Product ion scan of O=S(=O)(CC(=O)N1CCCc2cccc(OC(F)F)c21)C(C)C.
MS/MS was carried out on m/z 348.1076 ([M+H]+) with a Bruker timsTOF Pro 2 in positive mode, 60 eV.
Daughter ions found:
104.050 100 | 105.070 27 C8H9+ | 117.057 14 C8H7N+ | 130.066 36 C9H8N+ | 132.045 79 | 132.081 32 C9H10N+ | 146.061 21 C9H8NO+ | 148.076 14 C9H10NO+ | 158.062 19 | 160.076 68 | 174.092 30 C11H12NO+ | 176.071 13 | 178.067 22 C10H9FNO+ | 179.074 25 | 190.087 18 C11H12NO2+ | 206.062 13
Collision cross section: 169.4
